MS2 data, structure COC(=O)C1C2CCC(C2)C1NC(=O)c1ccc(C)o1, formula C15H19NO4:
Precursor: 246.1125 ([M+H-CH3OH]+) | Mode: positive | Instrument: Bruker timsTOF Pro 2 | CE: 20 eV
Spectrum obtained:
93.034 0.09 (C6H5O+); 93.070 0.03 (C7H9+); 109.029 0.13 (C6H5O2+); 121.065 1.00 (C8H9O+); 126.055 0.06 (C6H8NO2+); 139.076 0.02 (C8H11O2+); 180.066 0.05 (C9H10NO3+); 246.113 0.41 (C14H16NO3+)
CCS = 153.4
